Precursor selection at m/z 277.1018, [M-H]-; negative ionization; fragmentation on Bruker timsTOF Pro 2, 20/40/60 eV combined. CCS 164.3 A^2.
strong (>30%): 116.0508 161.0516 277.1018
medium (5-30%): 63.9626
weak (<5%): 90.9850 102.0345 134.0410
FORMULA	C14H18N2O2S
SMILES	O=S(=O)(Cc1ccccc1C#N)NC1CCCCC1
